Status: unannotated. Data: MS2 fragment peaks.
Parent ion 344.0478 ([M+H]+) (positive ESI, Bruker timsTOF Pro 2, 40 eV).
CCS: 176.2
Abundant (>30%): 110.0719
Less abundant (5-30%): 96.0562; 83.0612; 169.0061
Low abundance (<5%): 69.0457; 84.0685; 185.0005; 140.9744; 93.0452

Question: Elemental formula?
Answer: C13H14ClN3O4S
Question: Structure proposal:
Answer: CN(c1cnn(C)c1)S(=O)(=O)c1cc2c(cc1Cl)OCCO2
